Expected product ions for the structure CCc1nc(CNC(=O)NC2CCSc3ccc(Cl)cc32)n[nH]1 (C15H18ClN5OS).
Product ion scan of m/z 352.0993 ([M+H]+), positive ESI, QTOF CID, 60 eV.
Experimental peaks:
        mz      Abund      label
================================
    98.071        5.5    C4H8N3+
   103.055        3.6      C8H7+
   110.072      100.0    C5H8N3+
   115.055       71.9      C9H7+
   127.098        8.6   C5H11N4+
   147.027       54.6     C9H7S+
   148.034       67.4     C9H8S+
   149.017       13.6
   150.024       45.4    C9H7Cl+
   167.980        4.0   C8H5ClS+
   180.988        3.2   C9H6ClS+
   183.004        7.8   C9H8ClS+
Ion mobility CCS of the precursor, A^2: 181.4
